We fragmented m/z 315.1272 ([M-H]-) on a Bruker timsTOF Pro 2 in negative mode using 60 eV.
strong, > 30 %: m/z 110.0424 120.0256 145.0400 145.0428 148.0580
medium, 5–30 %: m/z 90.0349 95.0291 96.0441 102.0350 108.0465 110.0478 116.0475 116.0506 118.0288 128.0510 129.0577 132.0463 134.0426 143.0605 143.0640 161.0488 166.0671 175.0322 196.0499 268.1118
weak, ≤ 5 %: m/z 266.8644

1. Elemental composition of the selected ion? C16H16FN4O2-
2. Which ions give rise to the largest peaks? 268.1118 C15H14N3O2-, 110.0478 C5H6N2O-, 90.0349 C6H4N-
3. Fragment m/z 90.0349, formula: C6H4N-
4. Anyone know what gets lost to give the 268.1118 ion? CH2FN
5. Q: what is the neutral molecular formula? C16H17FN4O2
6. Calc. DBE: 10
7. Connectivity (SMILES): Cc1c(NC(=O)C2CCCC(=O)N2)cnn1-c1ccccc1F
8. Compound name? (2R)-N-[1-(2-fluorophenyl)-5-methyl-1H-pyrazol-4-yl]-6-oxopiperidine-2-carboxamide
